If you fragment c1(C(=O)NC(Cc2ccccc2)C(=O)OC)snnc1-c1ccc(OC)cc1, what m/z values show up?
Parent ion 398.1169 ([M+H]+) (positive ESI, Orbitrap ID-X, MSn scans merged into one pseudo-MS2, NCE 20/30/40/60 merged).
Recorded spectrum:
ms2 = [(121.0647,0.44,"C8H9O+"),(128.0494,0.32,"C9H6N+"),(146.0600,0.51,"C9H8NO+"),(150.0133,0.26),(178.0863,0.17,"C10H12NO2+"),(193.0429,1.00,"C9H9N2OS+"),(338.0956,0.22,"C18H16N3O2S+"),(398.1167,0.50,"C20H20N3O4S+")]
